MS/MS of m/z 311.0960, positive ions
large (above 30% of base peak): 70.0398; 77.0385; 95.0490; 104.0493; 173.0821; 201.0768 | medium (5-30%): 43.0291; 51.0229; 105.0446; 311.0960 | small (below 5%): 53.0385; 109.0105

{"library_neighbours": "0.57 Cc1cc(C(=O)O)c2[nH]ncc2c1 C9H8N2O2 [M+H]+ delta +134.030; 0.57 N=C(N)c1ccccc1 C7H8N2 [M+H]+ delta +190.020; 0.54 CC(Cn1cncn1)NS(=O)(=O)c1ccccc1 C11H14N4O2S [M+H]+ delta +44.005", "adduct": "[M+H]+", "candidate_formulas": "C16H14N4OS (-0.4 ppm), C12H20Cl2F4 (+2.9 ppm), C9H17F3O8 (+3.8 ppm), C18H15ClN2O (+4.6 ppm); 30 CHNOPSFCl formulas within 5 ppm", "formula": "C16H14N4OS", "precursor_ion": "C16H15N4OS+", "rdbe": "12", "smiles": "O=C(Nn1cnnc1)C(Sc1ccccc1)c1ccccc1", "instrument": "Orbitrap ID-X, MSn scans merged into one pseudo-MS2", "collision_energy": "NCE 15/20/40/60 merged"}
